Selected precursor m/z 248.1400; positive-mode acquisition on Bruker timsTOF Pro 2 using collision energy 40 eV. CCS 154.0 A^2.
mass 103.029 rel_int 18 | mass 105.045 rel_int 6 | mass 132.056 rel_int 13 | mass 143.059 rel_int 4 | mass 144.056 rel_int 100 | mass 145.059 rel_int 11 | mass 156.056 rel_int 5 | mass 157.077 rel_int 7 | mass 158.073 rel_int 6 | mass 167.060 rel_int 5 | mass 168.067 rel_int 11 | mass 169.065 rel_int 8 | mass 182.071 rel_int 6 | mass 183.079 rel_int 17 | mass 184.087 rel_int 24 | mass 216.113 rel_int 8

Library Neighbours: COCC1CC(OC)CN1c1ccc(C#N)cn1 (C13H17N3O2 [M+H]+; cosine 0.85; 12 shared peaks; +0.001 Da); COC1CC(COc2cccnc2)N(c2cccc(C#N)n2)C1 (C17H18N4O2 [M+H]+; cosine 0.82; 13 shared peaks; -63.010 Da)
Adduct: [M+H]+
Neutral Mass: 247.1321
Formula: C13H17N3O2
Precursor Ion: C13H18N3O2+
Fragments: 216.113 C12H14N3O+, 184.087 C11H10N3+, 182.071 C11H8N3+, 168.067 C11H8N2+, 157.077 C10H9N2+, 144.056 C8H6N3+, 132.056 C7H6N3+, 103.029 C6H3N2+
Smiles: COCC1CC(OC)CN1c1ncccc1C#N
